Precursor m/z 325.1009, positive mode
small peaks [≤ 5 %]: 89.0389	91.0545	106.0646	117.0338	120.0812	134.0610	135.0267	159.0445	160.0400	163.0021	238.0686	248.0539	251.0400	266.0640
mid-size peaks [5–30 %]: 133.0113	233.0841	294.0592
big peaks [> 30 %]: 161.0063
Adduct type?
[M+H]+
Deduce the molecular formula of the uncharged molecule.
C18H16N2O2S
Functional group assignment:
amide, benzene ring, thiophene
Propose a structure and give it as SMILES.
CNC(=O)c1ccc(C)c(NC(=O)c2csc3ccccc23)c1
Instrument:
Bruker timsTOF Pro 2
Collision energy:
40 eV
CCS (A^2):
183.6
